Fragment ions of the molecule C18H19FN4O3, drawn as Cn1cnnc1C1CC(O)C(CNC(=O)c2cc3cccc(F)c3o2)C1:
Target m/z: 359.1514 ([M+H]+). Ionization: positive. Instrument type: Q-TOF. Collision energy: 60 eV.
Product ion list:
77.0386 20 C6H5+
79.0544 17 C6H7+
84.0559 15 C3H6N3+
94.0654 5 C6H8N+
97.0639 3 C6H9O+
107.0296 46 C7H4F+
110.0717 3 C5H8N3+
119.0605 3 C7H7N2+
120.0560 5 C6H6N3+
134.0719 8
146.0719 35
147.0794 31
148.0870 14 C8H10N3+
160.0876 5
162.1031 29 C9H12N3+
163.0195 100 C9H4FO2+
CCS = 186.9
